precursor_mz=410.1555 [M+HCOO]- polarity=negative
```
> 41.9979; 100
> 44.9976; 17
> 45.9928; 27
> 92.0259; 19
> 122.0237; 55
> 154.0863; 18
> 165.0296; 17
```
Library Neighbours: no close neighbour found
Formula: C17H23N3O6
Smiles: COC(=O)C(CC(C)C)NC(=O)CCNC(=O)c1ccc([N+](=O)[O-])cc1
Instrument: Orbitrap ID-X
Collision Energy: NCE 60
